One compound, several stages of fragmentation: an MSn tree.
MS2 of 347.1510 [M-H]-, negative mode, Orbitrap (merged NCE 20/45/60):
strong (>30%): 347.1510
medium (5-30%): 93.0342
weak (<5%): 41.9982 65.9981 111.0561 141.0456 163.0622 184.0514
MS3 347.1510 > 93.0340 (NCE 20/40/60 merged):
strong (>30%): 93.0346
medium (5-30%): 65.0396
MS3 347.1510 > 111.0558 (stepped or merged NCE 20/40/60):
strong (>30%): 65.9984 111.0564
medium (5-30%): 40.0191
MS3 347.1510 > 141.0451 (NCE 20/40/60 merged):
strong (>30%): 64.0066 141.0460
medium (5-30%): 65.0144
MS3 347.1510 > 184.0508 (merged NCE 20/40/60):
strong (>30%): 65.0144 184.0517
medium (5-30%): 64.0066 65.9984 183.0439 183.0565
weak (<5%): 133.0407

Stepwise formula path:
C20H19N4O2- -(C11H14N2O2)-> C9H5N2-
C20H19N4O2- -(C10H13NO)-> C10H6N3O-
FORMULA: C20H20N4O2
SMILES: Cc1ccc(C(=O)Nc2c(C(=O)N(C)C)cnn2-c2ccccc2)cc1
